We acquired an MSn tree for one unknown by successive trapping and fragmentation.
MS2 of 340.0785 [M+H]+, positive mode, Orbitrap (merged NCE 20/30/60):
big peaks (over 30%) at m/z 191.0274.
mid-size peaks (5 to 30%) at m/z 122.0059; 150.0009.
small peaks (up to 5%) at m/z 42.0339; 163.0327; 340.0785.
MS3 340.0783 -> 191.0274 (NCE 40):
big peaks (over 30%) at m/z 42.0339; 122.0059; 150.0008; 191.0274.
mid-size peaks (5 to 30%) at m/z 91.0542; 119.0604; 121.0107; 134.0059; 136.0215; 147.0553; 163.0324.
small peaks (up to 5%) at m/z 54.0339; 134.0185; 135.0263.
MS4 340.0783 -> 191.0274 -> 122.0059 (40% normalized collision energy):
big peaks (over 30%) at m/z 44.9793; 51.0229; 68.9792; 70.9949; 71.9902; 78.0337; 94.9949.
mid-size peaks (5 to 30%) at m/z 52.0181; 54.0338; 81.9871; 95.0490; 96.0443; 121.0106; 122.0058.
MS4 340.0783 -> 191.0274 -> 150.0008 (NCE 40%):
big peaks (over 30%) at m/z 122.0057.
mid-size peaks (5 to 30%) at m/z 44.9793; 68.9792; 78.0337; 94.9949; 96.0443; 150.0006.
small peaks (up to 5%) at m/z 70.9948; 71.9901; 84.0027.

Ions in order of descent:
C14H18N3O3S2+ -(C5H11NO2S)-> C9H7N2OS+ -(C2H3N)-> C7H4NOS+
Q: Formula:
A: C14H17N3O3S2
Q: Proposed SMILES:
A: c1ccc(-c2nn(C)cc2C(=O)N2CCC(S(C)(=O)=O)C2)s1
Q: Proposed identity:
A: 4-(3-methanesulfonylpyrrolidine-1-carbonyl)-1-methyl-3-(thiophen-2-yl)-1H-pyrazole
